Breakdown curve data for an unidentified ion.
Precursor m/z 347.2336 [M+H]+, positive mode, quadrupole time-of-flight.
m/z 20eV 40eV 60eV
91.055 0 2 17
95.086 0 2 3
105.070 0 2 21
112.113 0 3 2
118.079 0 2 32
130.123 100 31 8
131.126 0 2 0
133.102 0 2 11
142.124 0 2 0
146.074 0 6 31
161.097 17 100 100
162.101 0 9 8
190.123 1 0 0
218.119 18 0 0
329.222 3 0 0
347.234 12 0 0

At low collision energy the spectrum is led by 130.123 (C7H16NO+); at high energy, 161.097 (C11H13O+) takes over.
Give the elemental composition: C20H30N2O3. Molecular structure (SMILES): CCC1C(CO)CCN1C(=O)CNC(=O)c1ccc(C(C)(C)C)cc1.
